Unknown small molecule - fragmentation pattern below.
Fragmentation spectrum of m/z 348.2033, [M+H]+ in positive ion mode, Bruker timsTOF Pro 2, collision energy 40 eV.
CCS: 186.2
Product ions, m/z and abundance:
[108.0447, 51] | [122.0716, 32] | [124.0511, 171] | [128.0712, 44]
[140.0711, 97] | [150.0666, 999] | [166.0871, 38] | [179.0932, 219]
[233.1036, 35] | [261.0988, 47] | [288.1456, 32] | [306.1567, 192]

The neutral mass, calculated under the [M+H]+ assumption, is 348.2033 - 1.0073 = 347.1960 Da.
Candidates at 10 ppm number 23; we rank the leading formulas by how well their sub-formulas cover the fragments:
C17H25N5O3 +0.8 ppm, 100%
C11H26N9O2P +3.8 ppm, 98%
C15H24F3N5O +7.9 ppm, 98%
Most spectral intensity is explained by C17H25N5O3; it sits at +0.8 ppm with RDBE 8.
Reading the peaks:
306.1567 C14H20N5O3+, loss of propene (C3H6)
261.0988 C12H13N4O3+, loss of C5H13N
179.0932 C8H11N4O+, loss of C9H15NO2
150.0666 C7H8N3O+, loss of C10H18N2O2
140.0711 C7H10NO2+, loss of C10H16N4O
124.0511 C5H6N3O+, loss of C12H20N2O2
108.0447 C6H6NO+, loss of C11H20N4O2
Assign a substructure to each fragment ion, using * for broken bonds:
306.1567 *Oc1ccnc(N2CC(N3CC(C(=O)N(C)C)CC3=O)C2)n1
261.0988 *Oc1ccnc(N2CC(N3CC(C(*)=O)CC3=O)C2)n1
140.0711 *CC(CC(*)=O)C(=O)N(C)C
Record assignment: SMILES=CC(C)Oc1ccnc(N2CC(N3CC(C(=O)N(C)C)CC3=O)C2)n1; formula=C17H25N5O3
Stereochemical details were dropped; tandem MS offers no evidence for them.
